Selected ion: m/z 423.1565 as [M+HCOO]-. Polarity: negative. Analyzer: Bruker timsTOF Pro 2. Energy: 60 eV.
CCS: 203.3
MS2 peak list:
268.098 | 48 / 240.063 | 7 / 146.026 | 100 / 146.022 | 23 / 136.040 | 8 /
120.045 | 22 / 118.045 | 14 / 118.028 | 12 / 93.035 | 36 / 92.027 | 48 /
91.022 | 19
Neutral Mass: 378.1580
Precursor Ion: C23H23N2O6-
Fragments: 268.098 C16H14NO3-; 146.026 C8H4NO2-; 136.040 C7H6NO2-; 120.045 C7H6NO-; 118.028 C7H4NO-; 93.035 C6H5O-; 92.027 C6H4O-
Formula: C22H22N2O4
Rdbe: 13
Groups: amide, benzene ring
Smiles: Cc1noc(C)c1COc1cccc(C(=O)NC2CCOc3ccccc32)c1
